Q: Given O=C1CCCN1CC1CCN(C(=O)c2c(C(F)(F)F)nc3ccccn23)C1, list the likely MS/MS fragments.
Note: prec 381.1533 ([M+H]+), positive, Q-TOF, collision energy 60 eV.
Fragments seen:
ProductMz,Relative intensity [%],Ion
70.066,3,C4H8N+
90.034,7,C6H4N+
98.061,17,C5H8NO+
152.108,2,
185.033,47,C8H4F3N2+
213.028,100,C9H4F3N2O+
Ion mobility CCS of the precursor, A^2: 176.4
